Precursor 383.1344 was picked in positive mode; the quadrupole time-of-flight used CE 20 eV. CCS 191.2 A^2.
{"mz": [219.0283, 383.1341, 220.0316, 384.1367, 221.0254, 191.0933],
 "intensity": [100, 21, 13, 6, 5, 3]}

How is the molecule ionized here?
[M+H]+
Formula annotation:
C20H19FN4OS
Which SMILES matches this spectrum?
Cc1cc(C(=O)N2CCN(c3ncccn3)CC2)sc1-c1ccc(F)cc1
